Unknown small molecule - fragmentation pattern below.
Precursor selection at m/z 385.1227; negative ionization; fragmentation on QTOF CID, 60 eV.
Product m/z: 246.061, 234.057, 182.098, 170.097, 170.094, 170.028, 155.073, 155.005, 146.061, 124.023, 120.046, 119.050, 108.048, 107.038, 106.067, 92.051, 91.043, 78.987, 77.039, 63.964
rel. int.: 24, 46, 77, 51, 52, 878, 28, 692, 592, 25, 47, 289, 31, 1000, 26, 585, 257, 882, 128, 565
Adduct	[M-H]-
Formula	C20H22N2O4S
Groups	amide, benzene ring, piperidine
Smiles	CS(=O)(=O)c1ccccc1NC(=O)C1CCCN(C(=O)c2ccccc2)C1
